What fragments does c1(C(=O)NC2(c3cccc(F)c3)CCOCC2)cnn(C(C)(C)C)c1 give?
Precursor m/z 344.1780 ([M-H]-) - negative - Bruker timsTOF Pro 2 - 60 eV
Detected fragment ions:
123.092	100 C7H11N2-
107.060	66 C6H7N2-
123.097	31
134.041	31 C8H5FN-
67.031	28
107.063	28
133.032	18
95.032	14 C6H4F-
Collision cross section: 190.5
